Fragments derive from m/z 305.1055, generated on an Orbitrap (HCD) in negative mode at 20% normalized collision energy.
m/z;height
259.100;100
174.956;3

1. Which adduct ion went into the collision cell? [M+HCOO]-
2. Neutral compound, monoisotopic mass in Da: 260.1073
3. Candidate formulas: C13H13FN4O (-0.2 ppm), C13H21FS2 (+1.6 ppm), C15H17ClN2 (-2.8 ppm), C16H12N4 (+4.2 ppm); 10 CHNOPSFCl formulas within 5 ppm
4. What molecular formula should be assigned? C13H13FN4O
5. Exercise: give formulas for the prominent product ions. 259.100 C13H12FN4O-
6. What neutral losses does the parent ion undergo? CH2O2 (formic acid from the adduct) to 259.100
7. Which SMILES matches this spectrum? O=C(NCc1ncn[nH]1)C1CC1c1ccc(F)cc1
